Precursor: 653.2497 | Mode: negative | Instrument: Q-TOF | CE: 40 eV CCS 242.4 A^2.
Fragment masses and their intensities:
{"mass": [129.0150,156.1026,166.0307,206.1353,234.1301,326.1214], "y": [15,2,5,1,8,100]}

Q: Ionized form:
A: [2M-H]-
Q: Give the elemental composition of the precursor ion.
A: C32H37F4N2O8-
Q: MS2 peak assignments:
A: 326.1214 C16H18F2NO4-, 234.1301 C14H17FNO-, 166.0307 C8H5FNO2-
Q: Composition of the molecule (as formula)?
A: C16H19F2NO4
Q: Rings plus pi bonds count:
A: 7
Q: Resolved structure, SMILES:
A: O=C(O)CC1CCCN(C(=O)COc2ccc(F)cc2F)CC1
